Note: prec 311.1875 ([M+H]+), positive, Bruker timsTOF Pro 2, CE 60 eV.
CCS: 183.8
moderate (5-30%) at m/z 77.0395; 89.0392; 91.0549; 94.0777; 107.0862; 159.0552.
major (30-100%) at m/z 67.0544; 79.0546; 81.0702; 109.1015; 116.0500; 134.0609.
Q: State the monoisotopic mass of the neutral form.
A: 310.1794
Q: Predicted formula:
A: C18H22N4O
Q: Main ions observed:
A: 134.0609 C8H8NO+, 116.0500 C8H6N+, 109.1015 C8H13+, 81.0702 C6H9+, 79.0546 C6H7+
Q: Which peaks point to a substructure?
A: 91.0549 = benzyl/tropylium; 77.0395 = phenyl
Q: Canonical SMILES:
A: n1cncn1Cc1ccccc1C(=O)NCC12CCC(CC1)C2
